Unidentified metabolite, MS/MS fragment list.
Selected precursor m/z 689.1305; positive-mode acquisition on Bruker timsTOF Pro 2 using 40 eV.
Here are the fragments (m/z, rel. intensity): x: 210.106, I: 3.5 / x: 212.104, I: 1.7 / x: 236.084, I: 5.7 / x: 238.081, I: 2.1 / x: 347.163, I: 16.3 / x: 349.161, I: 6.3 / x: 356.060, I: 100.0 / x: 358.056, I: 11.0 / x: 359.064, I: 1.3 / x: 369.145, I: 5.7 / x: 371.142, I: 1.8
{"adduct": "[2M+Na]+", "neutral_mass": "333.0705", "precursor_ion": "C26H38N2NaO10S4+", "fragments": "356.060 C13H19NNaO5S2+", "formula": "C13H19NO5S2", "rdbe": "5", "groups": "carboxylic acid; sulfonamide; morpholine; thiophene", "smiles": "Cc1cc(C)c(S(=O)(=O)N2CC(C)(C)OCC2C(=O)O)s1"}
